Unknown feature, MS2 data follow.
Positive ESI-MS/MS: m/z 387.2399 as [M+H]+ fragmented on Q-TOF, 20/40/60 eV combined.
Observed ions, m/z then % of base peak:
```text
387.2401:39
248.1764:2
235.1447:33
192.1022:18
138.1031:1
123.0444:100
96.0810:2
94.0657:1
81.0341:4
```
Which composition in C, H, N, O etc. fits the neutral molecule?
C21H30N4O3
Structure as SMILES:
Cc1cc(C(=O)NC2CCN(Cc3noc(C4CCCCC4)n3)CC2)c(C)o1
What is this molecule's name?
N-{1-[(5-cyclohexyl-1,2,4-oxadiazol-3-yl)methyl]piperidin-4-yl}-2,5-dimethylfuran-3-carboxamide
